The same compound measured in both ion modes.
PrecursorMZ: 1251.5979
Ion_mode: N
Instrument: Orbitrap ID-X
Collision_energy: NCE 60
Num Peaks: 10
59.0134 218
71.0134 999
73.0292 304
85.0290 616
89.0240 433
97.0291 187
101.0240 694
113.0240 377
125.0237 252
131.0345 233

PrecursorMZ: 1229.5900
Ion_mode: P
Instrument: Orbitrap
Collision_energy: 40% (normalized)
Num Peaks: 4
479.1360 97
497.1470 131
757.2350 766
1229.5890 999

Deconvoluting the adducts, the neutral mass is 1206.5997 from 1251.5979 as [M+HCOO]-, 1206.6008 from 1229.5900 as [M+Na]+.
FORMULA	C58H94O26
FRAGMENTS	from the [M+HCOO]- precursor, 113.0240 C5H5O3-, 101.0240 C4H5O3-, 89.0240 C3H5O3-, 85.0290 C4H5O2-, 71.0134 C3H3O2-
CLASS	Triterpenoids
NP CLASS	Terpenoids; Triterpenoids; Oleanane triterpenoids
SMILES	C1(O)C(C)OC(OC2C(OC3CCC4(C)C(CCC5(C)C4CCC4C6C(C)(O)CC(C=C(C)C)OC67CC45CO7)C3(C)C)OCC(O)C2OC2OC(COC3OC(CO)C(O)C(O)C3O)C(O)C(O)C2OC2OCC(O)C(O)C2O)C(O)C1O
NAME	Jujuboside A
